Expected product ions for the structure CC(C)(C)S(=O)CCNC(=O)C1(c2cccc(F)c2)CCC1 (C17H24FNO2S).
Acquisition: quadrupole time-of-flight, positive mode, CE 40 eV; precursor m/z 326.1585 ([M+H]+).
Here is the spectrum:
76.0216 6
109.0451 17
121.0452 9
129.0703 4
135.0606 4
147.0607 3
149.0768 100
192.0825 4
CCS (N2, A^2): 176.4
